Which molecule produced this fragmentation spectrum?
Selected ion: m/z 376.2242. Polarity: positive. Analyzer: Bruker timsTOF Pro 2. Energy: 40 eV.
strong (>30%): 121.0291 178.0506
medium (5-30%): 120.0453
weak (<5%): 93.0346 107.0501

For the [M+H]+ case the neutral comes to 376.2242 - 1.0073 = 375.2169 Da.
10 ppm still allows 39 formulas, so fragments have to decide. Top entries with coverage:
C17H30FN3O5 -0.1 ppm, 100%
C13H29N9O2S +1.1 ppm, 100%
C20H29N3O4 +3.0 ppm, 100%
C11H28F3N9S +7.7 ppm, 100%
Tie-break: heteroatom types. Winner C20H29N3O4 (+3.0 ppm, RDBE 8); runner-up C17H30FN3O5 needs more element kinds.
Product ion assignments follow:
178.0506 C9H8NO3+, loss of C11H22N2O
121.0291 C7H5O2+, loss of C13H25N3O2
120.0453 C7H6NO+, loss of C13H24N2O3
Explained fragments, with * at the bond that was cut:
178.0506 *C(=O)c1ccc(OCC(N)=O)cc1
121.0291 *Oc1ccc(C(*)=O)cc1
Best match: 2-(4-{4-[2-(morpholin-4-yl)ethyl]piperidine-1-carbonyl}phenoxy)acetamide (C20H29N3O4), SMILES NC(=O)COc1ccc(C(=O)N2CCC(CCN3CCOCC3)CC2)cc1
